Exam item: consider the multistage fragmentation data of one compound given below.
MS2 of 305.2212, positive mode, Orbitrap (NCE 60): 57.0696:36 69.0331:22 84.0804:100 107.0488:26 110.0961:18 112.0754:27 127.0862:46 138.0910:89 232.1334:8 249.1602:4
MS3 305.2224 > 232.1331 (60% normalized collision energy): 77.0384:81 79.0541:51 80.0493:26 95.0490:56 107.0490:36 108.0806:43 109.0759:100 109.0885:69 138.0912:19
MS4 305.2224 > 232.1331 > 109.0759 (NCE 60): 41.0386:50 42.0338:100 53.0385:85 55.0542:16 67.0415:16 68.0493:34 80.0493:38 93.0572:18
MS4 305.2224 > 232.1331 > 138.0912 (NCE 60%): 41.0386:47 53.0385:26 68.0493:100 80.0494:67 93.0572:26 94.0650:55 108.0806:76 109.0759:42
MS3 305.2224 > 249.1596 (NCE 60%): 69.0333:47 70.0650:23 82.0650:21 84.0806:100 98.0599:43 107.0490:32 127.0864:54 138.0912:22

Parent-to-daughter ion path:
C18H29N2O2+ -(C4H11N)-> C14H18NO2+ -(C6H6O)-> C8H12NO+
C18H29N2O2+ -(C4H8)-> C14H21N2O2+
PRECURSOR_TYPE: [M+H]+. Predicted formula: C18H28N2O2. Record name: N-tert-butyl-1-(3-phenoxypropyl)pyrrolidine-3-carboxamide. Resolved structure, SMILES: CC(C)(C)NC(=O)C1CCN(CCCOc2ccccc2)C1.
